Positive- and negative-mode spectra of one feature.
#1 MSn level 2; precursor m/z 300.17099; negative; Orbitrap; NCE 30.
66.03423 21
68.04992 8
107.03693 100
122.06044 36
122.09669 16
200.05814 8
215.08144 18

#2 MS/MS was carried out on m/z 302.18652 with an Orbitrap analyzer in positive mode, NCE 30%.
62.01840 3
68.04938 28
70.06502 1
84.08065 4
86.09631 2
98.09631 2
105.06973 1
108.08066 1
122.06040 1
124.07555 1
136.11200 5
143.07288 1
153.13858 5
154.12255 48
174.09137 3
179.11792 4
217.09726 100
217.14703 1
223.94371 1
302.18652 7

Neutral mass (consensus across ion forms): 301.1783 from 300.17099 as [M-H]-, 301.1792 from 302.18652 as [M+H]+
{"formula": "C17H23N3O2", "fragments": "from the [M+H]+ precursor, 217.09726 C12H13N2O2+, 153.13858 C9H17N2+, 136.11200 C9H14N+, 84.08065 C5H10N+, 68.04938 C4H6N+", "smiles": "COc1ccc(NC(=O)NCC#CCN2CCCCC2)cc1"}
